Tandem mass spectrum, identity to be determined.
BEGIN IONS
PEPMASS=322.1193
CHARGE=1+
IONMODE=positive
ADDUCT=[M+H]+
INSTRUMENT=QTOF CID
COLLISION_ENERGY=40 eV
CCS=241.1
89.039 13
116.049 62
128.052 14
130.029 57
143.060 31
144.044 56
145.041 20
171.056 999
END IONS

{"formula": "C18H15N3O3", "smiles": "n1cccn1-c1ccccc1C(=O)Nc1cc(C(=O)O)ccc1C"}
